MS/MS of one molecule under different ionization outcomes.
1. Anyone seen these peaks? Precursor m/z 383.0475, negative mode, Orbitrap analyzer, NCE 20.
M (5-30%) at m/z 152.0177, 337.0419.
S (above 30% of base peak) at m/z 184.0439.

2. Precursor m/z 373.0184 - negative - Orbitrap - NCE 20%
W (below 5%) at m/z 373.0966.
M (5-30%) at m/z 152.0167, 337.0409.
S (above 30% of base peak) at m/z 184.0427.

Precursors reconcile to 338.0493 from 383.0475 as [M+HCOO]-, 338.0490 from 373.0184 as [M+Cl]-.
Formula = C15H15ClN2O3S
Fragments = from the [M+Cl]- precursor, 337.0409 C15H14ClN2O3S-
Smiles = COC(=O)c1c(NC(=O)Nc2cccc(Cl)c2)sc(C)c1C
Name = methyl 2-{[(3-chloroanilino)carbonyl]amino}-4,5-dimethyl-3-thiophenecarboxylate
